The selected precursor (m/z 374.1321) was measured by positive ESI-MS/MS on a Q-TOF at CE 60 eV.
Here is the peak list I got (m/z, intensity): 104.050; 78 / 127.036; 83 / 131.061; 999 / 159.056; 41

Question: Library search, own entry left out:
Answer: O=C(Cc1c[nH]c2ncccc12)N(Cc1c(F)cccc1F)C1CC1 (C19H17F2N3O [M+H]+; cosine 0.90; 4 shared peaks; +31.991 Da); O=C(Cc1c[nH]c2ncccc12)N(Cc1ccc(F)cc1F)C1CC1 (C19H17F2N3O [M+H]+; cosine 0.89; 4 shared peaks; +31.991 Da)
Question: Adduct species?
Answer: [M+H]+
Question: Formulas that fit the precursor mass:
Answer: C13H25ClFN3O4S (+2.7 ppm), C19H17F2N3O3 (+2.7 ppm), C10H20F5N3O6 (-6.4 ppm), C14H20FN5O4S (+7.6 ppm); 103 CHNOPSFCl formulas within 10 ppm
Question: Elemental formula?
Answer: C19H17F2N3O3
Question: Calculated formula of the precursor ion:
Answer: C19H18F2N3O3+
Question: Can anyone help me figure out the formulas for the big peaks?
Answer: 127.036 C7H5F2+
Question: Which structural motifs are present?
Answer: carboxylic acid; amide; benzene ring; pyridine; aryl fluoride
Question: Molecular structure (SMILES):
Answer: O=C(O)CCN(Cc1cccc(F)c1F)C(=O)Cc1c[nH]c2ncccc12
